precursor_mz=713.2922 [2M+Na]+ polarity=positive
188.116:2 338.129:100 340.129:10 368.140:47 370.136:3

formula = C18H23N3O2S
smiles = Cc1cnn(C2CCCN(C(=O)CC3OCCc4ccsc43)C2)c1
instrument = Bruker timsTOF Pro 2
collision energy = 60 eV
ccs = 256.5
